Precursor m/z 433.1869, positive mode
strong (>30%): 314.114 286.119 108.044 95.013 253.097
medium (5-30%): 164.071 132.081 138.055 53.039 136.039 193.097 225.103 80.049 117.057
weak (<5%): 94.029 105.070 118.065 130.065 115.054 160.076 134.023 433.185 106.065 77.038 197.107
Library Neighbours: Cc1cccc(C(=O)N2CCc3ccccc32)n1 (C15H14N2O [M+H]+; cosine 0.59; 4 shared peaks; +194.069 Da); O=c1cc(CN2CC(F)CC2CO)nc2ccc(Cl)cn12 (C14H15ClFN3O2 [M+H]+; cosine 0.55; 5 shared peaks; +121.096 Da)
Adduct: [M+H]+
Formula: C24H24N4O4
Groups: amide, benzene ring, piperazine, furan
Smiles: O=C(c1ccco1)N1CCN(C(=O)c2cccn2CC(=O)N2CCc3ccccc32)CC1
Instrument: Orbitrap ID-X, MSn scans merged into one pseudo-MS2
Collision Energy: NCE 20/30/40/60 merged
